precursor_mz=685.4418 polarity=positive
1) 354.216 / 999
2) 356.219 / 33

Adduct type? [2M+Na]+
What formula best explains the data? C19H29N3O2
Ion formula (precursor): C38H58N6NaO4+
Fragment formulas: 354.216 C19H29N3NaO2+
Instrument: Bruker timsTOF Pro 2
CE: 40 eV
CCS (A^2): 259.4
